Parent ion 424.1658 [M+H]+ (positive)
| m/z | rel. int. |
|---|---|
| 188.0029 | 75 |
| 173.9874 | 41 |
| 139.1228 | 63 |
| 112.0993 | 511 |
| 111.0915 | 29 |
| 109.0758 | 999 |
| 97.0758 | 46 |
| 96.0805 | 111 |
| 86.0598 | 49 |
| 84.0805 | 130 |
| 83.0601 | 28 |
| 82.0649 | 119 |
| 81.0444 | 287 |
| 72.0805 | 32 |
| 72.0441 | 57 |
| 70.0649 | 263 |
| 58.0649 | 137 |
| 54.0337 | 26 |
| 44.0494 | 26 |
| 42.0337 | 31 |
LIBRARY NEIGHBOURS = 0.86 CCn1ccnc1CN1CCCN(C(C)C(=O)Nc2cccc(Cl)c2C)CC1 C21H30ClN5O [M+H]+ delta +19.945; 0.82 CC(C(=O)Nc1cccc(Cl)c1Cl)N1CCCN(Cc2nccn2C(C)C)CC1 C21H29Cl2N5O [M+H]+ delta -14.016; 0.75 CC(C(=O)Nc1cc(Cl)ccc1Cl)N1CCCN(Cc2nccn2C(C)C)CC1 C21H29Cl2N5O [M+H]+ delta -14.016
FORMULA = C20H27Cl2N5O
FRAGMENTS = 112.0993 C6H12N2+, 109.0758 C6H9N2+, 96.0805 C6H10N+, 84.0805 C5H10N+, 82.0649 C5H8N+, 81.0444 C4H5N2+, 70.0649 C4H8N+, 58.0649 C3H8N+
SMILES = CCn1ccnc1CN1CCCN(C(C)C(=O)Nc2cccc(Cl)c2Cl)CC1
INSTRUMENT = Orbitrap ID-X
COLLISION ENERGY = NCE 60%
